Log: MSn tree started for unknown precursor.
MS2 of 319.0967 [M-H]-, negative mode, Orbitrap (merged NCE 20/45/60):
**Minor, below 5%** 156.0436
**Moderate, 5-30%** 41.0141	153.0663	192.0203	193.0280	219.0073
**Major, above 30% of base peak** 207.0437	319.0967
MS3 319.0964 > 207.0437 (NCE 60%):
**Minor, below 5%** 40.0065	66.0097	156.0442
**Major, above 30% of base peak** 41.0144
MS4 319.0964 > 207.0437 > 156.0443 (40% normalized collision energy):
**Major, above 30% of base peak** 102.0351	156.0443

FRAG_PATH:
C15H16ClN4O2- -(C6H8O2)-> C9H8ClN4- -(CH4Cl)-> C8H4N4-
What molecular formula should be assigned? C15H17ClN4O2. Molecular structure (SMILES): Cn1nc(-c2ccccc2Cl)nc1NC(=O)C1CCOCC1.
